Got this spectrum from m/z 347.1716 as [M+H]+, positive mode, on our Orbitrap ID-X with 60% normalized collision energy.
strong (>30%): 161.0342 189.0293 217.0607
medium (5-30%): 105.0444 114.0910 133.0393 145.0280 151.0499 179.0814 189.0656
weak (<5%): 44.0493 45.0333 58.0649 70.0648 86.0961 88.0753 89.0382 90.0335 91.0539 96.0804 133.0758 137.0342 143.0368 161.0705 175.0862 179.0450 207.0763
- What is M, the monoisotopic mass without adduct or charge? 346.1641
- Formula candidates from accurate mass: C17H22N4O4 (+0.6 ppm), C15H27N2O5P (-4.1 ppm), C18H23FN4S (+4.6 ppm); 28 CHNOPSFCl formulas within 5 ppm
- Neutral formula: C17H22N4O4
- Label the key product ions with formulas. 217.0607 C11H9N2O3+, 189.0656 C10H9N2O2+, 189.0293 C9H5N2O3+, 161.0705 C9H9N2O+, 161.0342 C8H5N2O2+, 133.0393 C7H5N2O+, 114.0910 C6H12NO+, 86.0961 C5H12N+
- SMILES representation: CCn1c(=O)c(=O)[nH]c2cc(C(=O)NCC3CN(C)CCO3)ccc21
